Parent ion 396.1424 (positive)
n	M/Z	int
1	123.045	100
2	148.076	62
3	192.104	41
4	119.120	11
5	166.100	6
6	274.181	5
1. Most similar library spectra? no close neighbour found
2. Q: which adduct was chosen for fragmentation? [M+Na]+
3. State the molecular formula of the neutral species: C20H23NO6
4. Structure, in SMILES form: COc1cc2c(cc1OC)C(CC(=O)O)N(C(=O)c1cc(C)oc1C)CC2
5. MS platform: Bruker timsTOF Pro 2
6. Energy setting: 60 eV
7. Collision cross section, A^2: 203.0
